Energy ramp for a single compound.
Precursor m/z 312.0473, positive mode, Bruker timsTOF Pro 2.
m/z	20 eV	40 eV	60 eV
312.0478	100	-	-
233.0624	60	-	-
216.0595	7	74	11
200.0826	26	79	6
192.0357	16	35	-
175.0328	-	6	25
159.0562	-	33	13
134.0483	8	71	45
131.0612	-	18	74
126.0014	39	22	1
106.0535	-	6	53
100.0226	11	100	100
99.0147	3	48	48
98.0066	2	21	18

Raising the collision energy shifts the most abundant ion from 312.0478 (C12H14N3O3S2+) to 100.0226 (C4H6NS+).
{"adduct": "[M+H]+", "fragments": "233.0624 C11H11N3OS+; 216.0595 C11H10N3S+; 175.0328 C9H7N2S+; 134.0483 C7H6N2O+; 126.0014 C5H4NOS+; 106.0535 C6H6N2+; 100.0226 C4H6NS+; 99.0147 C4H5NS+", "formula": "C12H13N3O3S2", "smiles": "Cc1ncc(C(=O)Nc2ccccc2NS(C)(=O)=O)s1"}
